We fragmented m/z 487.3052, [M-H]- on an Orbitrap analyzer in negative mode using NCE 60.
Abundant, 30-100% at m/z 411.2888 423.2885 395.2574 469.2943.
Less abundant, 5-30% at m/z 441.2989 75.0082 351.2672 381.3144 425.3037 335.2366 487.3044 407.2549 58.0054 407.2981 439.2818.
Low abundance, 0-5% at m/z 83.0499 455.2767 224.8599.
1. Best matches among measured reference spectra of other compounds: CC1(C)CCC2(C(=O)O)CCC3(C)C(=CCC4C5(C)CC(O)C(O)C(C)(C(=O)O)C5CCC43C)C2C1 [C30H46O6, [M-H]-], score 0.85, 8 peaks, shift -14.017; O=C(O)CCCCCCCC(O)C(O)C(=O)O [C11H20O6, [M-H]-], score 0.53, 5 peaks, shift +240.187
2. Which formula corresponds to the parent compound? C29H44O6
3. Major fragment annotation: 423.2885 C28H39O3-, 411.2888 C27H39O3-, 395.2574 C26H35O3-
4. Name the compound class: Hydroxysteroids
5. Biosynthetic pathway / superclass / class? Terpenoids; Triterpenoids
6. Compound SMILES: CC1(C)CCC2(C(=O)O)CCC3=C(CCC4C3(C)CCC3C4(C)CC(O)C(O)C3(C)C(=O)O)C2C1
7. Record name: Polygalic acid
8. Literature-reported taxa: Bellis perennis
